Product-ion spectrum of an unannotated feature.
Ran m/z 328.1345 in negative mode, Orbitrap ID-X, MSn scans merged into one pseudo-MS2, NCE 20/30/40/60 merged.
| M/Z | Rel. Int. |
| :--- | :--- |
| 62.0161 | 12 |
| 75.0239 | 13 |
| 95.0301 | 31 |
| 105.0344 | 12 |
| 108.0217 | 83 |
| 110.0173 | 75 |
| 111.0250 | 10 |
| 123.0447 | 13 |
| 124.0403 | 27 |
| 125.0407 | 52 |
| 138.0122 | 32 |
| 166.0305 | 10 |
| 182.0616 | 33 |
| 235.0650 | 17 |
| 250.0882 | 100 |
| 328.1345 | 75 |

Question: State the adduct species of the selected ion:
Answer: [M-H]-
Question: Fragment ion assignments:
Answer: 250.0882 C13H13FNO3-, 235.0650 C12H10FNO3-, 138.0122 C7H3FO2-, 125.0407 C7H6FO-, 124.0403 C6H6NO2-, 110.0173 C6H3FO-, 108.0217 C6H4O2-, 95.0301 C6H4F-
Question: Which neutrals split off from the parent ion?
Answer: C6H6 (benzene) to 250.0882
Question: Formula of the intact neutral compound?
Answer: C19H20FNO3
Question: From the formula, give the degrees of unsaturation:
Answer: 10
Question: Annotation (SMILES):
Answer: Fc1cc(C(=O)NCC(O)(c2ccccc2)C2CC2)ccc1OC
Question: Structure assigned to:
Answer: N-(2-cyclopropyl-2-hydroxy-2-phenylethyl)-3-fluoro-4-methoxybenzamide
